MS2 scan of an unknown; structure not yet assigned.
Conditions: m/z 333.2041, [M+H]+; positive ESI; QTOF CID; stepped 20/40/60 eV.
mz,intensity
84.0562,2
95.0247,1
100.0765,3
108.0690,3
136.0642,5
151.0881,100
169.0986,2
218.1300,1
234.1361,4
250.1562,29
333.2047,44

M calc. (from [M+H]+): 333.2041 - 1.0073 = 332.1968 Da
10 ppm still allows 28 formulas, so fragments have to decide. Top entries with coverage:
C13H25FN6O3 -1.2 ppm, 100%
C16H24N6O2 +2.3 ppm, 100%
C14H29N4O3P -2.7 ppm, 100%
C15H29ClN4O2 -3.3 ppm, 99%
Tied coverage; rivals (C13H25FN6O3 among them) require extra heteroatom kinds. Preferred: C16H24N6O2, +2.3 ppm, RDBE 8.
The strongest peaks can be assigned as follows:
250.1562 C13H20N3O2+, loss of C3H5N3
151.0881 C8H11N2O+, loss of C8H14N4O
108.0690 C6H8N2+, loss of C10H17N4O2
100.0765 C5H10NO+, loss of C11H15N5O
Structural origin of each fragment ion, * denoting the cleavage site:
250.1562 *C1CC(OC)CN1C(=O)c1cc(C(C)(C)C)n[nH]1
151.0881 *C(=O)c1cc(C(C)(C)C)n[nH]1
100.0765 *C1CC(OC)CN1*
Annotation: COC1CC(c2nncn2C)N(C(=O)c2cc(C(C)(C)C)n[nH]2)C1, C16H24N6O2
